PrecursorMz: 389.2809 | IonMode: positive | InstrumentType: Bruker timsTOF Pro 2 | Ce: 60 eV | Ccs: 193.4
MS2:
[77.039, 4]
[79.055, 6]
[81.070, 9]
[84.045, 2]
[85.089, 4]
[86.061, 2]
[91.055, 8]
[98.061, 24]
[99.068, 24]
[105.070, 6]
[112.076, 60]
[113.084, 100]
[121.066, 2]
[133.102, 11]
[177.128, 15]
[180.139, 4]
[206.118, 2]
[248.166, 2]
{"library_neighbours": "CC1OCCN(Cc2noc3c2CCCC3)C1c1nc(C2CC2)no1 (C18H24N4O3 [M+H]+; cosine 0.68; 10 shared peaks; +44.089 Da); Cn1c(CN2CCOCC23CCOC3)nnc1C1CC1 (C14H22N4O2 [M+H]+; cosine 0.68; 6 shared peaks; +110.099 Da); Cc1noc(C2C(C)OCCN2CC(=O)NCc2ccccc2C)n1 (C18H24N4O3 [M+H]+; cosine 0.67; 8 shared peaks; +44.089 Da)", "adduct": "[M+H]+", "candidate_formulas": "C22H41ClO3 (-2.1 ppm), C23H36N2O3 (+2.7 ppm), C28H36O (-7.7 ppm); 22 CHNOPSFCl formulas within 10 ppm", "formula": "C23H36N2O3", "precursor_ion": "C23H37N2O3+", "smiles": "CC(Oc1cccc(C(C)(C)C)c1)C(=O)N1CCN(C)C2(CCOCC2)CC1"}
